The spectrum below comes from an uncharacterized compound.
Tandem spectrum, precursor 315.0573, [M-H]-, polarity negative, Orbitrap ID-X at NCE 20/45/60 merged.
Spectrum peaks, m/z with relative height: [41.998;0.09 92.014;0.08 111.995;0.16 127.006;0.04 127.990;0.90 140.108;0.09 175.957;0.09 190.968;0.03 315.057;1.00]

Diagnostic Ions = 41.998 = cyanate
Formula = C13H17ClN2O3S
Rdbe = 6
Smiles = CC1(C)CCCC1C(=O)NS(=O)(=O)c1cncc(Cl)c1
